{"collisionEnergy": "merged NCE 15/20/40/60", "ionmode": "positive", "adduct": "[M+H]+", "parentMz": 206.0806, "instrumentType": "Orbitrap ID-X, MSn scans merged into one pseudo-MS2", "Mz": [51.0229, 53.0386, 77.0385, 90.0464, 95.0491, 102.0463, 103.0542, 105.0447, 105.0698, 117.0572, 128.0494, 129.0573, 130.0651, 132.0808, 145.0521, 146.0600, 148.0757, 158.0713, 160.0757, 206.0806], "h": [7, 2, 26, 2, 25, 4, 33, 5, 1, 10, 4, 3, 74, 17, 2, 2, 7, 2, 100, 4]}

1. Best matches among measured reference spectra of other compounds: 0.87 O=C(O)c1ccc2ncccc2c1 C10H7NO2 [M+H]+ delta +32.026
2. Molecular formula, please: C11H11NO3
3. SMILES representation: COc1cccc2[nH]cc(CC(=O)O)c12
